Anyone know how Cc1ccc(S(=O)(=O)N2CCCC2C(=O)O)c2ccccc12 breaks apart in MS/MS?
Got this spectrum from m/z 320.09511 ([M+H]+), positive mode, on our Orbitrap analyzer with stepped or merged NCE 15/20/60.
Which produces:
# > 30 %
141.06945 205.03166 274.08938
# 5–30 %
70.06485 115.05377 157.06442 159.08000 169.07569 320.09495
# ≤ 5 %
129.06938
